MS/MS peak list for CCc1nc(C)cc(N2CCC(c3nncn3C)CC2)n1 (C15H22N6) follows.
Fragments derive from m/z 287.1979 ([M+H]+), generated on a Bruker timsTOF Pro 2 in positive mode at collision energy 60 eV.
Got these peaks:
MZ 80.0505 INT 12 C5H6N+ / MZ 83.0610 INT 10 / MZ 110.0721 INT 19 C5H8N3+
MZ 121.0640 INT 13 C6H7N3+ / MZ 121.0770 INT 50 C7H9N2+ / MZ 124.0879 INT 47 C6H10N3+
MZ 134.0727 INT 53 C7H8N3+ / MZ 136.0893 INT 30 C7H10N3+ / MZ 148.0884 INT 22 C8H10N3+
MZ 150.1035 INT 100 C8H12N3+ / MZ 162.1039 INT 12 C9H12N3+ / MZ 164.1191 INT 19 C9H14N3+
MZ 202.1346 INT 13 C12H16N3+
Collision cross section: 166.5
